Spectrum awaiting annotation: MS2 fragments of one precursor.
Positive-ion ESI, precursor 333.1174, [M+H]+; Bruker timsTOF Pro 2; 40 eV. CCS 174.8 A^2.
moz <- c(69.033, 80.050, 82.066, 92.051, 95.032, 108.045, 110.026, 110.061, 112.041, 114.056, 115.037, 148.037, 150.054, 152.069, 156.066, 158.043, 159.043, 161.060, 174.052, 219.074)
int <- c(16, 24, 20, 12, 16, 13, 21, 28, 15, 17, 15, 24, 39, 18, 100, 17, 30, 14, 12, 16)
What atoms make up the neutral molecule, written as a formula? C13H15F3N4O3. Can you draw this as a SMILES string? n1nn(C2COCC2O)cc1C(=O)N1CC=C(C(F)(F)F)CC1. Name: (3S,4R)-4-{4-[4-(trifluoromethyl)-1,2,3,6-tetrahydropyridine-1-carbonyl]-1H-1,2,3-triazol-1-yl}oxolan-3-ol.
